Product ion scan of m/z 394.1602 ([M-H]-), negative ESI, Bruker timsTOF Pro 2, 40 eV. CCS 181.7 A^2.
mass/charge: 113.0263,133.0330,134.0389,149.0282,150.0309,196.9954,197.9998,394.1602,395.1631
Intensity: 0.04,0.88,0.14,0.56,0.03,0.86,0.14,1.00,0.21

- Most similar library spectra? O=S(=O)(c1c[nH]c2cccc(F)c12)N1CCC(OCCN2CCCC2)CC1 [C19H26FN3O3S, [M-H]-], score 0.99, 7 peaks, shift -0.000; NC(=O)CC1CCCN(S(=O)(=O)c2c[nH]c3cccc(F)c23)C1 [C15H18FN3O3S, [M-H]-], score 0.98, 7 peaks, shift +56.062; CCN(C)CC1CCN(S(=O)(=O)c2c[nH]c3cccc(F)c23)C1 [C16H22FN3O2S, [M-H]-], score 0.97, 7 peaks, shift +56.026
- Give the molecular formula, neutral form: C19H26FN3O3S
- Peak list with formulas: 196.9954 C8H4FNO2S-; 133.0330 C5H9O2S-
- Top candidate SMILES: CC(C)C(C)NC(=O)C1CCN(S(=O)(=O)c2c[nH]c3cccc(F)c23)CC1
- Known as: 1-[(4-fluoro-1H-indol-3-yl)sulfonyl]-N-(3-methylbutan-2-yl)piperidine-4-carboxamide
